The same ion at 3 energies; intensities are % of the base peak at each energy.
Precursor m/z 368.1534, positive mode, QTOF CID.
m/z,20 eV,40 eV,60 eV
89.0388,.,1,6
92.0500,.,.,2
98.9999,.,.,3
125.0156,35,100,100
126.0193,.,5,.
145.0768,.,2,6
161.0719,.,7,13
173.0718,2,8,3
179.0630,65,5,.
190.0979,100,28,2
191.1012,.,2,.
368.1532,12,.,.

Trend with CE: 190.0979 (C10H12N3O+) dominant early, 125.0156 (C7H6Cl+) dominant late.
adduct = [M+H]+
fragments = 190.0979 C10H12N3O+, 179.0630 C11H12Cl+, 125.0156 C7H6Cl+
formula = C21H22ClN3O
smiles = Cc1cccn2c(=O)cc(CNC(c3ccc(Cl)cc3)C3CCC3)nc12
